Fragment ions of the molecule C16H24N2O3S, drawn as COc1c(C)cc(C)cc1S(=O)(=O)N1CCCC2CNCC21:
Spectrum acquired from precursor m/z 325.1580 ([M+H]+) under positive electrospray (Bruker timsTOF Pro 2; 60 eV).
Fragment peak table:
<peaks>
mz[96.081] = 999
mz[91.055] = 865
mz[94.066] = 613
mz[84.081] = 580
mz[77.039] = 481
mz[135.081] = 459
mz[103.055] = 435
mz[79.055] = 398
mz[105.070] = 383
mz[82.065] = 315
mz[80.050] = 297
mz[120.057] = 283
</peaks>
Ion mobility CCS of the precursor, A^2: 176.9
